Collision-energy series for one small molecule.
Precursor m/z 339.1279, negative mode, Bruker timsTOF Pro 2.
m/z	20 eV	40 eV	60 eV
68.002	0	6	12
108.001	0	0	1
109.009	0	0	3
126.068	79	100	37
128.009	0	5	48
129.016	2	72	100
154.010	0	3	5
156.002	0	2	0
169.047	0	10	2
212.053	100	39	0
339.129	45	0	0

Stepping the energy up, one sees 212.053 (C10H8F2NO2-) lose its lead to 129.016 (C6H3F2O-).
adduct	[M-H]-
fragments	212.053 C10H8F2NO2-; 129.016 C6H3F2O-; 126.068 C5H8N3O-; 68.002 C2N2O-
formula	C15H18F2N4O3
smiles	CN(C)Cc1nc(C(C)(C)NC(=O)c2cc(F)c(O)c(F)c2)no1
